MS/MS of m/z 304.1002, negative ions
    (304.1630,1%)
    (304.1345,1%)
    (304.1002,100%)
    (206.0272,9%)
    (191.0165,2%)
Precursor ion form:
[M-H]-
Proposed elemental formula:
C16H19NO3S
Precursor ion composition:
C16H18NO3S-
For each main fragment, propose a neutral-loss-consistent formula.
206.0272 C10H8NO2S-
Predicted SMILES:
O=S(=O)(NCC1(O)CCCC1)c1ccc2ccccc2c1
Instrument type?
Orbitrap ID-X
Energy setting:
NCE 20%
